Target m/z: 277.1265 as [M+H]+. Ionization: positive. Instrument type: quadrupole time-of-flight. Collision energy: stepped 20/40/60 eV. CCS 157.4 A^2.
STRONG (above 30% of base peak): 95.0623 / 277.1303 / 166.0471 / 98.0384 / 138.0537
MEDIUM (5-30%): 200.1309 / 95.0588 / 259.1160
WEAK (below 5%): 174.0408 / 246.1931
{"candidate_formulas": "C11H15F3N4O (-2.1 ppm), C16H20O2S (+3.0 ppm), C9H20F3N2O2P (-8.1 ppm); 20 CHNOPSFCl formulas within 10 ppm", "formula": "C11H15F3N4O", "smiles": "Cn1nccc1CNC(=O)C1CNCC1C(F)(F)F"}
